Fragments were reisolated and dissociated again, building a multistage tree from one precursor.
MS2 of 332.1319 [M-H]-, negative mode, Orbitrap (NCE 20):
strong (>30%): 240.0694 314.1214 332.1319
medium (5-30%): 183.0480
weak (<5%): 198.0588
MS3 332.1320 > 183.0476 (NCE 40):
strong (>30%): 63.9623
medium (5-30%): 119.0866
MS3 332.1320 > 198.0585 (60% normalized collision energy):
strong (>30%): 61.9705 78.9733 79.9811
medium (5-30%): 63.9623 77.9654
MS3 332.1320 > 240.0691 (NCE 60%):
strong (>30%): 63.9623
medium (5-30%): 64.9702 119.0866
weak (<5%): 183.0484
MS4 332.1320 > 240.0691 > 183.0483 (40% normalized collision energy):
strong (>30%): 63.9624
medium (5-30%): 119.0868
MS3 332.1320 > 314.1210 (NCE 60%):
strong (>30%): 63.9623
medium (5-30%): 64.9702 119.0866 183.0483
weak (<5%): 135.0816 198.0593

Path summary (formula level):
C18H22NO3S- -(C9H11NO)-> C9H11O2S-
C18H22NO3S- -(C9H10O)-> C9H12NO2S-
C18H22NO3S- -(C7H8)-> C11H14NO3S- -(C2H3NO)-> C9H11O2S-
C18H22NO3S- -(H2O)-> C18H20NO2S-
FORMULA: C18H23NO3S
SMILES: Cc1cc(C)c(S(=O)(=O)NCC(O)Cc2ccccc2)cc1C
